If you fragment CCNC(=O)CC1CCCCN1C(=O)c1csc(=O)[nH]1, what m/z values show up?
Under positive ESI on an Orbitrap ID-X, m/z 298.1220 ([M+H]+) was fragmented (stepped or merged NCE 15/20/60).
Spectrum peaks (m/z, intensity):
above 30% of base peak:
84.080 145.990 211.054 253.064
5-30%:
70.065 71.990 127.980 171.149 298.123
below 5%:
56.049 81.070 153.139
